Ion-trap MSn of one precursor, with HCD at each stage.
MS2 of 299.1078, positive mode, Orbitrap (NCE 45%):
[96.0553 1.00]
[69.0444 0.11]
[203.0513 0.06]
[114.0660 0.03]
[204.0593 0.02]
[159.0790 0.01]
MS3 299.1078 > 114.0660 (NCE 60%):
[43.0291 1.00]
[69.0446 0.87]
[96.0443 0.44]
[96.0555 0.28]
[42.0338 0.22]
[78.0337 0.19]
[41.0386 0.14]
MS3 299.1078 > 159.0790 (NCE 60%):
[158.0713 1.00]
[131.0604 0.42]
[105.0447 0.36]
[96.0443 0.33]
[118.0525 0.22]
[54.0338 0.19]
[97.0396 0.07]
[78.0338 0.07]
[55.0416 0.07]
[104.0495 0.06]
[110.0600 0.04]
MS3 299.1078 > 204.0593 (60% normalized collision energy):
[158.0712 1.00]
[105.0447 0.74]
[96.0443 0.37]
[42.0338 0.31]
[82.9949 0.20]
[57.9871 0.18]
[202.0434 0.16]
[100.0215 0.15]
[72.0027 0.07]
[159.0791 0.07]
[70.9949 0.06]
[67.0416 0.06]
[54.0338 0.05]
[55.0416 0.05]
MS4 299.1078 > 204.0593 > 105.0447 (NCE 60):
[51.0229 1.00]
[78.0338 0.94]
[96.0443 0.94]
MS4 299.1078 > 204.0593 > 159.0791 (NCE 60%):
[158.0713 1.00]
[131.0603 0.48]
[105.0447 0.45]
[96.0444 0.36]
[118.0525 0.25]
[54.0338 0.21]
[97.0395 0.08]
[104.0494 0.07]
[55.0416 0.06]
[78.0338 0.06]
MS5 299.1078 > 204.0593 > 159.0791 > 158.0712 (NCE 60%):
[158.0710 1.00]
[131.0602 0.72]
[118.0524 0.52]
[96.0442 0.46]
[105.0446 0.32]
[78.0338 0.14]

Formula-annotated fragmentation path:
C14H15N6S+ -(C4H5N3)-> C10H10N3S+ -(CHS)-> C9H9N3+ -(H)-> C9H8N3+
Q: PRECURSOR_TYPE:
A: [M+H]+
Q: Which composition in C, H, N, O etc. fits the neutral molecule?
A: C14H14N6S
Q: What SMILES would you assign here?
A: Cc1cc(SCc2cnn(C)n2)nc(-c2ccccn2)n1
